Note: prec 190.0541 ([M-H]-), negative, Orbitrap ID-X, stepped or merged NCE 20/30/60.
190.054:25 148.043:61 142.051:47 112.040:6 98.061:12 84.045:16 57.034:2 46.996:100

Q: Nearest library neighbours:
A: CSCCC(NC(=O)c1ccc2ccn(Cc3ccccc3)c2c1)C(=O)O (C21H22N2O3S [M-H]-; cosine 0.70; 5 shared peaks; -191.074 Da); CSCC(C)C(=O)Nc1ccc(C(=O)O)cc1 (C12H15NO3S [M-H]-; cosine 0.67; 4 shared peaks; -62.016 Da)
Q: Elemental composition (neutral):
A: C7H13NO3S
Q: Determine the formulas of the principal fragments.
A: 148.043 C5H10NO2S-, 142.051 C6H8NO3-, 112.040 C5H6NO2-, 98.061 C5H8NO-, 84.045 C4H6NO-, 46.996 CH3S-
Q: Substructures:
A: carboxylic acid; amide; thioether
Q: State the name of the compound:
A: N-Acetyl-L-methionine
Q: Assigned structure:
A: CSCCC(NC(C)=O)C(=O)O
